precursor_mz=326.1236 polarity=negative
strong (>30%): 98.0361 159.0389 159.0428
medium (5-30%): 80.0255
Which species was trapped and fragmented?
[M-H]-
Which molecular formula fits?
C14H16F3N5O
Which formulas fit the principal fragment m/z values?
159.0428 C8H6F3-
Best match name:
N-{2-methyl-1-[4-(trifluoromethyl)phenyl]propan-2-yl}-2-(1H-1,2,3,4-tetrazol-1-yl)acetamide
Top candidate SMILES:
CC(C)(Cc1ccc(C(F)(F)F)cc1)NC(=O)Cn1cnnn1
Which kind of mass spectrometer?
Bruker timsTOF Pro 2
Collision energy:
40 eV
CCS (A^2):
191.6
